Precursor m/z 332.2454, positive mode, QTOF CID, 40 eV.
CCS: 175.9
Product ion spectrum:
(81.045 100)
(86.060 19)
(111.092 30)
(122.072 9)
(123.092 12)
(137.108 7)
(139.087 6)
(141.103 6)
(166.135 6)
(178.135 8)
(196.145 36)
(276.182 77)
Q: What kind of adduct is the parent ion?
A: [M+H]+
Q: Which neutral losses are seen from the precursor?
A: C4H8 (butene) to 276.182
Q: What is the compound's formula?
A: C18H29N5O
Q: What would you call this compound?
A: (2R,3S)-N-[(1-tert-butyl-1H-pyrazol-4-yl)methyl]-2-(1,3,5-trimethyl-1H-pyrazol-4-yl)oxolan-3-amine
Q: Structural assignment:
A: Cc1nn(C)c(C)c1C1OCCC1NCc1cnn(C(C)(C)C)c1
